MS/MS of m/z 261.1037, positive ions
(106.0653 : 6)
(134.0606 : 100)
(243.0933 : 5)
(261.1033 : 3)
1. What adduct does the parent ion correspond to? [M+H]+
2. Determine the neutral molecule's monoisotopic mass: 260.0961
3. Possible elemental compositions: C15H17O2P (-0.7 ppm), C14H13FN2O2 (+1.2 ppm), C11H14F2N2O3 (-3.2 ppm), C9H13F5N2O (+6.2 ppm), C8H15F3N2O4 (-7.6 ppm); 23 CHNOPSFCl formulas within 10 ppm
4. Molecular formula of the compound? C14H13FN2O2
5. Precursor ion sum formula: C14H14FN2O2+
6. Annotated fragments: 243.0933 C14H12FN2O+; 134.0606 C8H8NO+; 106.0653 C7H8N+
7. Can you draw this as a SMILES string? c1cccnc1CCC(=O)Nc1cc(F)ccc1O
8. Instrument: Bruker timsTOF Pro 2
9. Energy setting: 20 eV
10. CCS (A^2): 159.0
